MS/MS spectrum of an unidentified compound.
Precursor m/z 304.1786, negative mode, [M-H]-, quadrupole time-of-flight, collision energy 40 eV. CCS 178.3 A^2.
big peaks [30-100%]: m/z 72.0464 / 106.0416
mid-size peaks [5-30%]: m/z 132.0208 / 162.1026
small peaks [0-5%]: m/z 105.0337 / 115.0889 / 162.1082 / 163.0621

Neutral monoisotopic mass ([M-H]-): 304.1786 + 1.0073 = 305.1859 Da
Note: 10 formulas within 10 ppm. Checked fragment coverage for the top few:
C15H23N5O2 +2.3 ppm, 99%
C15H31NOS2 +3.8 ppm, 21%
C10H23F4N5O +6.6 ppm, 21%
C12H27N5O2S -8.7 ppm, 21%
C10H21F2N9 -9.6 ppm, 62%
m/z 72.0464 unexplained by C10H21F2N9; explained by C15H23N5O2 as C3H6NO-.
With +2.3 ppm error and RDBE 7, C15H23N5O2 fits the fragments better than the alternatives.
Going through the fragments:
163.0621 C7H7N4O-, loss of C8H15NO
162.1026 C9H12N3-, loss of C6H10N2O2
132.0208 C6H2N3O-, loss of C9H20N2O
115.0889 C5H11N2O-, loss of C10H11N3O
106.0416 C5H4N3-, loss of C10H18N2O2
72.0464 C3H6NO-, loss of C12H16N4O
The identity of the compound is CNC(=O)CCN(C)C(=O)Nc1cc(C#N)cn1C(C)(C)C, formula C15H23N5O2.
